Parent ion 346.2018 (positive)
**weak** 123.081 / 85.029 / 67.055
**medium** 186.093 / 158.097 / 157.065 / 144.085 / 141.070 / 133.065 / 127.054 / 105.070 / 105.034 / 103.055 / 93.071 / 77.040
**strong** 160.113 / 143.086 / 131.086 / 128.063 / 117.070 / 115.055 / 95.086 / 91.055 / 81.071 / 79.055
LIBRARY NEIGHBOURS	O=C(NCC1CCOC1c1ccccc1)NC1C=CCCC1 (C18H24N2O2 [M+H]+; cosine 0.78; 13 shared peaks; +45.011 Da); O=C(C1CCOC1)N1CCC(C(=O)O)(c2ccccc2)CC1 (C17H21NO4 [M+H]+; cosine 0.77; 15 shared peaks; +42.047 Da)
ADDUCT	[M+H]+
NEUTRAL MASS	345.1940
CANDIDATE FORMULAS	C12H29ClFN5O3 (+0.7 ppm), C20H27NO4 (+1.5 ppm), C17H28FNO5 (-1.8 ppm), C10H29Cl2N9 (+6.4 ppm); 28 CHNOPSFCl formulas within 10 ppm
FORMULA	C20H27NO4
PRECURSOR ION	C20H28NO4+
FRAGMENTS	160.113 C11H14N+; 143.086 C11H11+; 128.063 C10H8+; 117.070 C9H9+; 115.055 C9H7+; 95.086 C7H11+; 91.055 C7H7+; 81.071 C6H9+
RDBE	8
SMILES	CC1CCC(CCC(=O)N2CCC(C(=O)O)(c3ccccc3)CC2)O1
INSTRUMENT	Bruker timsTOF Pro 2
COLLISION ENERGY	60 eV
CCS	186.8
